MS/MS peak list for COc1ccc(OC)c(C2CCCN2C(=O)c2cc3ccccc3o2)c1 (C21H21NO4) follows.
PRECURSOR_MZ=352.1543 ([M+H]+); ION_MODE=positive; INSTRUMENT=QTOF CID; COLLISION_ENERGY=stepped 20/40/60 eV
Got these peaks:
mz,intensity,formula
89.0388,15,C7H5+
91.0546,4,C7H7+
121.0654,9,C8H9O+
137.0605,4,C8H9O2+
145.0292,100,C9H5O2+
160.0889,6,C11H12O+
161.0671,8,
174.0570,3,C10H8NO2+
176.0837,5,C11H12O2+
191.1076,28,C12H15O2+
214.0872,48,C13H12NO2+
352.1545,11,C21H22NO4+
CCS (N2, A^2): 185.2
